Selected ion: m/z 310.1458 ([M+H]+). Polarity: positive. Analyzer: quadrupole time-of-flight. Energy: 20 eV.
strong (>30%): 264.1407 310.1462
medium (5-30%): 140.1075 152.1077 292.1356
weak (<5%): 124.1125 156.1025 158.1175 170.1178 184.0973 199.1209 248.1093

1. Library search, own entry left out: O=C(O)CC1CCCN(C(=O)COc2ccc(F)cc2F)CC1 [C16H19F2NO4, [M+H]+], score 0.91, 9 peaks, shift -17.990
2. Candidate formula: C16H20FNO4
3. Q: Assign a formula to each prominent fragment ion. 292.1356 C16H19FNO3+, 264.1407 C15H19FNO2+, 156.1025 C8H14NO2+, 140.1075 C8H14NO+
4. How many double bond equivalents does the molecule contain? 7
5. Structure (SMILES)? C(=O)(O)CC1CCCN(C(=O)COc2ccccc2F)CC1
6. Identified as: 2-{1-[2-(2-fluorophenoxy)acetyl]azepan-4-yl}acetic acid
